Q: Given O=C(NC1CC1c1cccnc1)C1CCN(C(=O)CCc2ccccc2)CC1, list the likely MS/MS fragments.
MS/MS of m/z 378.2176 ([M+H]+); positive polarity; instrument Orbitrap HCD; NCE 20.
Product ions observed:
{"mz": [378.2175, 246.1602, 112.0756, 135.0916, 118.0651, 244.1336, 216.1384], "intensity": [100, 65, 56, 20, 4, 3, 2], "assignment": ["C23H28N3O2+", "C14H20N3O+", "C6H10NO+", "C8H11N2+", "C8H8N+", "C15H18NO2+", "C14H18NO+"]}
